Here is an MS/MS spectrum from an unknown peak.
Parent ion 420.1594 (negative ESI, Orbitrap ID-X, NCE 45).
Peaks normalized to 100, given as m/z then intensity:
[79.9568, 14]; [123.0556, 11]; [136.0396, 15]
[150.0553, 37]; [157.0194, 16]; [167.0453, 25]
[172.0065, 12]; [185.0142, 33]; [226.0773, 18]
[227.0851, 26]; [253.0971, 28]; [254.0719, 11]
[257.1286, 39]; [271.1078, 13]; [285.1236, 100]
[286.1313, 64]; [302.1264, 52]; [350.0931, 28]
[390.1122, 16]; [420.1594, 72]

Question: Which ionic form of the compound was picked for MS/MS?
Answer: [M-H]-
Question: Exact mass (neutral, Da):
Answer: 421.1671
Question: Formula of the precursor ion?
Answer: C20H26N3O5S-
Question: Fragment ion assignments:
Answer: 350.0931 C16H18N2O5S-; 286.1313 C16H18N2O3-; 285.1236 C16H17N2O3-; 257.1286 C15H17N2O2-; 253.0971 C15H13N2O2-; 227.0851 C10H15N2O2S-; 185.0142 C7H7NO3S-; 150.0553 C8H8NO2-
Question: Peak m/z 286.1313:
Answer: C16H18N2O3-
Question: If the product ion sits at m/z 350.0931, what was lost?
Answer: C4H8N
Question: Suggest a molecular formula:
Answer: C20H27N3O5S
Question: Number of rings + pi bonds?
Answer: 9
Question: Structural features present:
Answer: amide; methoxy; sulfonamide; benzene ring; pyrrolidine
Question: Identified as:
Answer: N-[(2,5-DIMETHOXYPHENYL)METHYL]-3,5-DIMETHYL-4-(PYRROLIDINE-1-SULFONYL)-1H-PYRROLE-2-CARBOXAMIDE
Question: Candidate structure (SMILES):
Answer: COc1ccc(OC)cc1CNC(=O)c1[nH]c(C)c(S(=O)(=O)N2CCCC2)c1C
